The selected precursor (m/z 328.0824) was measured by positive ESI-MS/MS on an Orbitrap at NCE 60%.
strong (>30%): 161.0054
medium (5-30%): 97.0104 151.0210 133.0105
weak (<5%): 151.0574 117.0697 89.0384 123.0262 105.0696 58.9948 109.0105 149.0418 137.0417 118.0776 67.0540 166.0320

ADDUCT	[M+H]+
NEUTRAL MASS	327.0752
PRECURSOR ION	C18H18NOS2+
FRAGMENTS	161.0054 C9H5OS+; 151.0210 C8H7OS+; 97.0104 C5H5S+
FORMULA	C18H17NOS2
RDBE	11
GROUPS	amide, benzene ring, piperidine, thiophene
SMILES	O=C(c1cc2ccccc2s1)N1CCC(c2ccsc2)CC1
